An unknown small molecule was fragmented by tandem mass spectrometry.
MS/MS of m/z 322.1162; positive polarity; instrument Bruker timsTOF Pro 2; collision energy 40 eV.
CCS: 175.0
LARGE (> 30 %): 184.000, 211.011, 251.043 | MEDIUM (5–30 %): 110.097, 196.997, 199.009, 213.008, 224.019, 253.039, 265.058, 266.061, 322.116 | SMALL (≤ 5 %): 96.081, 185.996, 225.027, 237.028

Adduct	[M+H]+
Formula	C14H19N5S2
Rdbe	8
Smiles	CSc1nc2ncnc(N3CCC(NC4CC4)CC3)c2s1
